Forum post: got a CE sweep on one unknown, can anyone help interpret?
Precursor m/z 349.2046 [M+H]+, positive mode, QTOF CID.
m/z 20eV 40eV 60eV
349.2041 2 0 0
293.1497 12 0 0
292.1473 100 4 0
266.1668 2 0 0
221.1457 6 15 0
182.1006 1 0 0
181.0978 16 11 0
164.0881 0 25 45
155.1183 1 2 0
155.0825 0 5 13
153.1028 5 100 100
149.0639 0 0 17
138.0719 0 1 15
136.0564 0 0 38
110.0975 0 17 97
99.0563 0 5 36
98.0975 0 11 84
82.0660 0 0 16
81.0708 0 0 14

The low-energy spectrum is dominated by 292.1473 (C15H19FN3O2+), the high-energy spectrum by 153.1028 (C8H13N2O+).
1. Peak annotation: 292.1473 C15H19FN3O2+, 221.1457 C13H18FN2+, 181.0978 C9H13N2O2+, 164.0881 C10H11FN+, 155.0825 C7H11N2O2+, 153.1028 C8H13N2O+, 149.0639 C9H8FN+, 138.0719 C8H9FN+
2. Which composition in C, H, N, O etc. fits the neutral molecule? C18H25FN4O2
3. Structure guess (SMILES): CC(C(=O)NC(=O)NC1CC1)N1CCC(Nc2ccc(F)cc2)CC1
